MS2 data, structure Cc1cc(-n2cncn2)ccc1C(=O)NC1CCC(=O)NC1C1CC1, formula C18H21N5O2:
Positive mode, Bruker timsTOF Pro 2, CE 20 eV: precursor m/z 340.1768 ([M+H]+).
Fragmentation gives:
m/z 137.1079 : 10 C8H13N2+ / 138.0921 : 3 C8H12NO+ / 186.0675 : 100 C10H8N3O+ / 323.1515 : 5 C18H19N4O2+ / 340.1781 : 32 C18H22N5O2+.
